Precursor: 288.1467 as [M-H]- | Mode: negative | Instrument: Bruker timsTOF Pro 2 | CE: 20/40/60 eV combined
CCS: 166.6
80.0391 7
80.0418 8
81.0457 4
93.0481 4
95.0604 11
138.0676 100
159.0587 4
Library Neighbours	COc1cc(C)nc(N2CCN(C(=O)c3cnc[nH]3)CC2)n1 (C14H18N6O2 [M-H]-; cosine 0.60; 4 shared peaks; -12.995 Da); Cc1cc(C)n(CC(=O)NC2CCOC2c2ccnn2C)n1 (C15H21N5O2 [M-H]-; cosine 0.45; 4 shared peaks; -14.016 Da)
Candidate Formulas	C14H19N5O2 (+0.4 ppm), C11H23ClF3N3 (+2.5 ppm), C9H22F3N5S (-2.9 ppm), C8H21F2N5O4 (-7.6 ppm), C14H24FNO2S (+9.7 ppm); 13 CHNOPSFCl formulas within 10 ppm
Formula	C14H19N5O2
Fragments	138.0676 C6H8N3O-, 95.0604 C5H7N2-, 81.0457 C4H5N2-, 80.0391 C4H4N2-
Groups	amide, alcohol, imidazole, pyrazole
Smiles	Cc1cnn(C2C(O)CC2NC(=O)Cc2nc[nH]c2C)c1
